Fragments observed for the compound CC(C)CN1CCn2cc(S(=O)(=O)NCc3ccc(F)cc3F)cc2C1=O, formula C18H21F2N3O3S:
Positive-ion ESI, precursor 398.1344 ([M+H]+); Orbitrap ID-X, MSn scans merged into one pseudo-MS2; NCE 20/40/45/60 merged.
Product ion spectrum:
INTENSE (30-100%):
127.0353 151.0502 398.1341
MODERATE (5-30%):
53.0022 57.0134 57.0698 101.0197 107.0300 109.0760 135.0553 137.0709 193.1335 199.0172 342.0716
FAINT (0-5%):
81.0134 94.0651
